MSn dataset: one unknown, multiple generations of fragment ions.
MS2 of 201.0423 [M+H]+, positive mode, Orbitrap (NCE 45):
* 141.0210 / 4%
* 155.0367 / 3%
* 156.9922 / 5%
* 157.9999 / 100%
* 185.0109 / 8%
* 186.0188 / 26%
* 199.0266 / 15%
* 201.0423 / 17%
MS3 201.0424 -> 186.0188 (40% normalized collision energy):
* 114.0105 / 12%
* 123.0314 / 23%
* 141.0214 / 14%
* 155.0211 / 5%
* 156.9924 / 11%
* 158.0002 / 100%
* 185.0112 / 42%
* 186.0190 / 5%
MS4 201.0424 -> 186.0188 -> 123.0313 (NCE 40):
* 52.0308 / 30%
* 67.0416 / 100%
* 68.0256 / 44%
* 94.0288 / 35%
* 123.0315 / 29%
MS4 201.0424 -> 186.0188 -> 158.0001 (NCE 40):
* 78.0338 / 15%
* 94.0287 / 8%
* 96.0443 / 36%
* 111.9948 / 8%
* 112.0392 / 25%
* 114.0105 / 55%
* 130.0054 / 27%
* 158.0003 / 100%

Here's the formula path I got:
C8H10ClN2O2+ -(CH3)-> C7H7ClN2O2+ -(CH2ClN)-> C6H5NO2+
C8H10ClN2O2+ -(CH3)-> C7H7ClN2O2+ -(CH2N)-> C6H5ClNO2+
formula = C8H9ClN2O2
name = 5-chloro-6-(dimethylamino)pyridine-3-carboxylic acid
smiles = Clc1cc(C(=O)O)cnc1N(C)C
